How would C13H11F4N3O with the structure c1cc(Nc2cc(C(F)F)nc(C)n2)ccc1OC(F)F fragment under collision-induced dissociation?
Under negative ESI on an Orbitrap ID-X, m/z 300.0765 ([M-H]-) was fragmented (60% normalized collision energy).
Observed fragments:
249.0710=56%,240.0570=14%,232.0681=100%,
228.0569=20%,214.0413=14%,192.0558=37%,
182.0526=46%,50.0031=19%
